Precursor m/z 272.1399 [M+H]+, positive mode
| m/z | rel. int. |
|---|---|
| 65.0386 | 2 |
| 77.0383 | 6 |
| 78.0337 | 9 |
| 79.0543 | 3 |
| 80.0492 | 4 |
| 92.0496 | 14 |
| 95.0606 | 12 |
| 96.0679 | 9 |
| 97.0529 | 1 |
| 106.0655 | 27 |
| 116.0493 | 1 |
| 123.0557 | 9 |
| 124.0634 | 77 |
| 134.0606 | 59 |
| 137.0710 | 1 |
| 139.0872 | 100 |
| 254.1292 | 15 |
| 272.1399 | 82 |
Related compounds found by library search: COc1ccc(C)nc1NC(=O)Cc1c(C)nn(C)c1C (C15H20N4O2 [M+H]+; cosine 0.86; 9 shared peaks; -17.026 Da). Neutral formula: C15H17N3O2. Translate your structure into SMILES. O=C(CCc1cccnc1)Nc1nc(C)ccc1OC. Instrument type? Bruker timsTOF Pro 2. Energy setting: 20/40/60 eV combined. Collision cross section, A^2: 157.3.
